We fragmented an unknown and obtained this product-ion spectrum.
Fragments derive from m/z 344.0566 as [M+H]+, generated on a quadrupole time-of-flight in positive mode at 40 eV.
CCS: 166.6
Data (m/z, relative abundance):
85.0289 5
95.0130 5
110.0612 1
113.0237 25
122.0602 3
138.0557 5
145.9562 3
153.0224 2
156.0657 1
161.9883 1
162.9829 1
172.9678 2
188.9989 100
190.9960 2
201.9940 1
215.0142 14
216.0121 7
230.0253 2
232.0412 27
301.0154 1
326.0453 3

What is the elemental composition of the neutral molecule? C14H15Cl2N3O3
What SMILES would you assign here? O=C(O)C1CC1C(=O)N1CCN(c2ncc(Cl)cc2Cl)CC1
